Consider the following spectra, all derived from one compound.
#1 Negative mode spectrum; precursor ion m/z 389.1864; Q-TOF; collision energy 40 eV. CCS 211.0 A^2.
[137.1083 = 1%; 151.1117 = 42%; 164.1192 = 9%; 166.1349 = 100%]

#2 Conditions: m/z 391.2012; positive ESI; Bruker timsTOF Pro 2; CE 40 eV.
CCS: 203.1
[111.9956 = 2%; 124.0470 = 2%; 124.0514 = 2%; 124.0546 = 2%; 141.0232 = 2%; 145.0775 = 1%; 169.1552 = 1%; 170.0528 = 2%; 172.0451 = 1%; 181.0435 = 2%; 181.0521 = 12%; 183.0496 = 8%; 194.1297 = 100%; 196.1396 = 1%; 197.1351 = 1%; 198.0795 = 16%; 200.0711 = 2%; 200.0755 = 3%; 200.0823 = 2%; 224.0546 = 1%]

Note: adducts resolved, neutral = 390.1937 from 389.1864 as [M-H]-, 390.1939 from 391.2012 as [M+H]+.
Q: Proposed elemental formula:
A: C19H27ClN6O
Q: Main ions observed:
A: from the [M+H]+ precursor, 198.0795 C9H13ClN3+; 181.0521 C9H10ClN2+
Q: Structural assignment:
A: CC(C)CCc1cc(NC(=O)NC2CCN(c3ncccc3Cl)C2)n(C)n1
